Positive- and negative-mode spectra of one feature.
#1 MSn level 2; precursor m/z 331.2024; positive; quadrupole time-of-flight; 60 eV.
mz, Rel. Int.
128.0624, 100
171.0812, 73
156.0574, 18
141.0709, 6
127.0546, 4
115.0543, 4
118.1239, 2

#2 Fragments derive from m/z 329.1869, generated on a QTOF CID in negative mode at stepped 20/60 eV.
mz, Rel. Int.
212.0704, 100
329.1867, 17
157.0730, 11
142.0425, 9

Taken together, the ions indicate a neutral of 330.1951 from 331.2024 as [M+H]+; 330.1942 from 329.1869 as [M-H]-.
1. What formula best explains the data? C19H26N2O3
2. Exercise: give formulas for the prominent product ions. from the [M-H]- precursor, 212.0704 C13H10NO2-; 142.0425 C10H6O-
3. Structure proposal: COc1ccc2cc(CNC(=O)N(CC(C)O)C(C)C)ccc2c1
